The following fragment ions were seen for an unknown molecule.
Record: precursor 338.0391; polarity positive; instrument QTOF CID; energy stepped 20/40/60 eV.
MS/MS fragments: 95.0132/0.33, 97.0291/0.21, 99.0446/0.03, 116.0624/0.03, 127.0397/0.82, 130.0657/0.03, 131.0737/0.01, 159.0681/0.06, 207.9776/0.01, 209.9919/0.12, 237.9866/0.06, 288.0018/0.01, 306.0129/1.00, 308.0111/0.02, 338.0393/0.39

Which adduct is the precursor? [M+H]+. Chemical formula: C15H16BrNO3. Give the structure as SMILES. COC(=O)C1(C(=O)N2CCc3ccc(Br)cc3C2)CC1.
